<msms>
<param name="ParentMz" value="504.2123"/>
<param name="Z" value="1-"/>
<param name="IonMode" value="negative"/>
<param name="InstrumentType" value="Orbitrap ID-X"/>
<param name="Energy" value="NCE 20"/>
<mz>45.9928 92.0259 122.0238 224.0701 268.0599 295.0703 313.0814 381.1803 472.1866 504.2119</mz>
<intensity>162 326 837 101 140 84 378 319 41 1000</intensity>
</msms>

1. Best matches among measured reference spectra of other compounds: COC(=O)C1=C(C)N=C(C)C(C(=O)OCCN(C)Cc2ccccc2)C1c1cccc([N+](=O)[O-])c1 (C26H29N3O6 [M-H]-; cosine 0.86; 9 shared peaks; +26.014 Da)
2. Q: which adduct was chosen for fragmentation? [M-H]-
3. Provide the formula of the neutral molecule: C28H31N3O6
4. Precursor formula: C28H30N3O6-
5. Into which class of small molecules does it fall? Organoheterocyclic compounds > Piperidines > Benzylpiperidines
6. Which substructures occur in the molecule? ester, methoxy, tertiary amine, nitro, benzene ring, piperidine
7. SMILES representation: COC(=O)C1=C(C)NC(C)=C(C(=O)OC2CCCN(Cc3ccccc3)C2)C1c1cccc([N+](=O)[O-])c1
8. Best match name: Benidipine
